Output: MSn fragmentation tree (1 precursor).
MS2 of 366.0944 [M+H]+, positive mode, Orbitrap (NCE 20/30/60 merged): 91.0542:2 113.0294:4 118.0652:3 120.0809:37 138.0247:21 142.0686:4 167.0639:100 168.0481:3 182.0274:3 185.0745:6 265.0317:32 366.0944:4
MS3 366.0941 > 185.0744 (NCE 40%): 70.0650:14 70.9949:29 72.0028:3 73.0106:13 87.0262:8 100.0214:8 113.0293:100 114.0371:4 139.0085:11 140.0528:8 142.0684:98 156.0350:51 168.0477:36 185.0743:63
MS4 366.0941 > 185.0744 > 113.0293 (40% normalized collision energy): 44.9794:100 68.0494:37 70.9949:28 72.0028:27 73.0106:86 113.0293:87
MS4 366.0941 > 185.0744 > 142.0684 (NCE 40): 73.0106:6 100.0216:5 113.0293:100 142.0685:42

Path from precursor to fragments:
C16H20N3O3S2+ -(C8H7NO2S)-> C8H13N2OS+ -(C3H6NO)-> C5H7NS+
C16H20N3O3S2+ -(C8H7NO2S)-> C8H13N2OS+ -(CHNO)-> C7H12NS+
FORMULA: C16H19N3O3S2
SMILES: CCCc1nc(C)c(C(=O)NS(=O)(=O)N2CCc3ccccc32)s1
